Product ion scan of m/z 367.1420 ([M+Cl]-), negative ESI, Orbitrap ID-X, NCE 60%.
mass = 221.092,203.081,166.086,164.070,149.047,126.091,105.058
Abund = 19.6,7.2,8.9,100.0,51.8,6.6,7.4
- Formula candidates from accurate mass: C13H24F4N2O3 (+0.9 ppm), C15H28ClF3O2 (-1.2 ppm), C18H24N2O4 (-3.0 ppm), C9H26FN6O4P (-3.4 ppm); 17 CHNOPSFCl formulas within 5 ppm
- What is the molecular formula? C18H24N2O4
- Determine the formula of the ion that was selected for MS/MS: C18H24ClN2O4-
- Product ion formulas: 221.092 C11H13N2O3-; 166.086 C9H12NO2-; 164.070 C9H10NO2-; 149.047 C8H7NO2-; 105.058 C7H7N-
- Translate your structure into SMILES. COC(=O)c1ccc(NC(=O)CNC(=O)C2CCCCC2)c(C)c1
